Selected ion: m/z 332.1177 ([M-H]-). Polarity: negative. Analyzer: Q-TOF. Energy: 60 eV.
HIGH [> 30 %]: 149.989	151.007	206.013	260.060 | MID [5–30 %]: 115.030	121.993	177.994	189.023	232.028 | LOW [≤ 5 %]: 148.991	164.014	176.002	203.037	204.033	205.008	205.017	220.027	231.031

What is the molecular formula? C17H20ClN3O2. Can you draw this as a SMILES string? O=C(c1n[nH]c2ccc(Cl)cc12)N1CCC(OC2CCC2)CC1.
